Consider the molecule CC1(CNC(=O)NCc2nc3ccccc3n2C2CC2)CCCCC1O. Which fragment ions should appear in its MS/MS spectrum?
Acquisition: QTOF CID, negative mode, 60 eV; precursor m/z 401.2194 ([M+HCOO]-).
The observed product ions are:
# > 30 %
117.0462 [C7H5N2-], 142.1252 [C8H16NO-], 146.0751, 147.0757
# 5–30 %
107.0505 [C7H7O-], 111.0835 [C7H11O-]
